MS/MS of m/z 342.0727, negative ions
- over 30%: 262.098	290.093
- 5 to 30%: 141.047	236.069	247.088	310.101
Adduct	[M-H]-
Formula	C17H14FN3O2S
Groups	amide; thioether; benzene ring; aryl fluoride
Smiles	NC(=O)c1ccc(CSc2nnc(Cc3ccccc3F)o2)cc1
Instrument	Bruker timsTOF Pro 2
Collision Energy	40 eV
Ccs	175.3
